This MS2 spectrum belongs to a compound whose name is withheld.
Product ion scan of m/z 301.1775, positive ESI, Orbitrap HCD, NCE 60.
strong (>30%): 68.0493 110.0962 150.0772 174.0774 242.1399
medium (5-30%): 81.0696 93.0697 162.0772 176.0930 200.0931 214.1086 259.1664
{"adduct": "[M+H]+", "neutral_mass": "300.1699", "fragments": "242.1399 C13H16N5+, 174.0774 C8H8N5+, 150.0772 C6H8N5+, 110.0962 C7H12N+, 68.0493 C4H6N+", "formula": "C15H20N6O", "rdbe": "9", "smiles": "CC(=O)N1CC2CC(C)N(c3ncnc4ncn(C)c34)C2C1"}
